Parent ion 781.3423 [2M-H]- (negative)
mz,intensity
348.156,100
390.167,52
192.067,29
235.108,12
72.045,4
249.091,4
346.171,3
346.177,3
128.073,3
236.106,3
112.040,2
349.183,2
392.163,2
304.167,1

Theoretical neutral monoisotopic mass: 391.1743
Which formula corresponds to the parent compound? C19H25N3O6
What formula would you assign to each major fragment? 390.167 C19H24N3O6-; 348.156 C17H22N3O5-; 235.108 C12H15N2O3-; 192.067 C10H10NO3-; 72.045 C3H6NO-
Can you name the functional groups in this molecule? carboxylic acid; amide; benzene ring; morpholine
Report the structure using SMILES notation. CC(=O)N(CC(=O)O)CC1CN(C(=O)c2cccc(C(=O)N(C)C)c2)CCO1
Instrument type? Bruker timsTOF Pro 2
CE: 60 eV
CCS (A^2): 258.2
